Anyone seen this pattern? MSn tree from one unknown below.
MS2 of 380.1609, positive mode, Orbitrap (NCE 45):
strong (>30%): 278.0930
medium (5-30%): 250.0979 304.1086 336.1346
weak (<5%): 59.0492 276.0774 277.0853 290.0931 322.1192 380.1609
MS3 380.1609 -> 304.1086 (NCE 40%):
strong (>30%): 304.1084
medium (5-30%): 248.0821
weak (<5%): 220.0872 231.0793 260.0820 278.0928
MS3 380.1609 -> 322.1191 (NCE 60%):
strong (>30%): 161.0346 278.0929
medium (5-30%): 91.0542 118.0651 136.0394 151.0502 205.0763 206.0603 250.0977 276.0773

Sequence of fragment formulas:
C21H22N3O4+ -(C3H8O2)-> C18H14N3O2+
C21H22N3O4+ -(C3H6O)-> C18H16N3O3+
Q: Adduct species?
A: [M+H]+
Q: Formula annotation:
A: C21H21N3O4
Q: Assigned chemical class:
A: Organoheterocyclic compounds > Diazanaphthalenes > Benzodiazines
Q: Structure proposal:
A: C#Cc1cccc(Nc2ncnc3cc(OCCOC)c(OCCO)cc23)c1
